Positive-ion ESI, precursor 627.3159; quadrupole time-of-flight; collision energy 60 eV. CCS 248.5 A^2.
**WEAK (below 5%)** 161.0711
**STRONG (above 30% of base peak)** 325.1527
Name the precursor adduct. [2M+Na]+. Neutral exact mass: 302.1630. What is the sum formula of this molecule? C17H22N2O3. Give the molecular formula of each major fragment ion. 325.1527 C17H22N2NaO3+. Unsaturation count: 8. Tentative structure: CC(NC(=O)C1CC(=O)N(C)c2ccccc21)C1CCCO1.
